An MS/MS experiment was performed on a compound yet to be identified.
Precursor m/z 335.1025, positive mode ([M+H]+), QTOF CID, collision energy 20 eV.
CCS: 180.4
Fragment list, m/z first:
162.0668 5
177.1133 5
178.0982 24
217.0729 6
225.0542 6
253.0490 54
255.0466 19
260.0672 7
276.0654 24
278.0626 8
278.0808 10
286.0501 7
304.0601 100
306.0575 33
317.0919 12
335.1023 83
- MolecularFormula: C14H15ClN6O2
- Compound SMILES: CN1C(=O)CC(NC(=O)c2ncncc2Cl)C1c1ccnn1C
- Identify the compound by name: 5-chloro-N-[(2R,3R)-1-methyl-2-(1-methyl-1H-pyrazol-5-yl)-5-oxopyrrolidin-3-yl]pyrimidine-4-carboxamide
